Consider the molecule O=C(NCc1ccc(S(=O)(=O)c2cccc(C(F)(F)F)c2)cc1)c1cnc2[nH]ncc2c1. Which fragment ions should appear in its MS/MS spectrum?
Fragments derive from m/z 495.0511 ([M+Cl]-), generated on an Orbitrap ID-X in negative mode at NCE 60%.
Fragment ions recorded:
- > 30 %: 118.0406 [C6H4N3-]
- 5–30 %: 117.0329 [C6H3N3-]	208.9883	285.0192
